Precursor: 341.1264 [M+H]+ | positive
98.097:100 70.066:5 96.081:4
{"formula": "C12H19F3N4O2S", "smiles": "CN1CCC(N(C)S(=O)(=O)c2cnn(CC(F)(F)F)c2)CC1", "instrument": "Bruker timsTOF Pro 2", "collision_energy": "40 eV", "ccs": "171.5"}
